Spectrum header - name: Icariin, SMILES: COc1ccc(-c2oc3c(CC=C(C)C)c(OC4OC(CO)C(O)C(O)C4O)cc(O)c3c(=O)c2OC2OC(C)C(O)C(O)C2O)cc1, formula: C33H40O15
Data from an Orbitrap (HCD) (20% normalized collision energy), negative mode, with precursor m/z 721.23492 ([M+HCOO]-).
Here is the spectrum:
data = [(529.16852, 0.39), (513.17419, 1.00, "C27H29O10-"), (409.12695, 0.16), (367.11658, 0.41)]
